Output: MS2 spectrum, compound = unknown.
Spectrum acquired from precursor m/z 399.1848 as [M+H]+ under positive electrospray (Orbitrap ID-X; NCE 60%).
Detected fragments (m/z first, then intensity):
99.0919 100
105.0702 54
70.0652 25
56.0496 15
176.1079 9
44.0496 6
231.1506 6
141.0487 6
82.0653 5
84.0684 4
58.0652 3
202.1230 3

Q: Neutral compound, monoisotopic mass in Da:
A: 398.1776
Q: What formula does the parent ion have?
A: C21H27N4O2S+
Q: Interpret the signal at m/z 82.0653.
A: C5H8N+
Q: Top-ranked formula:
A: C21H26N4O2S
Q: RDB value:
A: 11
Q: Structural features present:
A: amide, tertiary amine, benzene ring, piperazine, thiazole
Q: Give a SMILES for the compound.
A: Cc1ccc(CC(=O)N2CCN(CC(=O)Nc3nc4c(s3)CCC4)CC2)cc1
